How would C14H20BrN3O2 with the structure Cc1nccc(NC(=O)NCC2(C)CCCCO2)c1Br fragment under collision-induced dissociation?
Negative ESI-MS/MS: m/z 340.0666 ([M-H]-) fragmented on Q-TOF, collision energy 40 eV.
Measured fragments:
**major** 105.046 [C6H5N2-],184.973 [C6H6BrN2-]
**moderate** 78.919 [Br-]
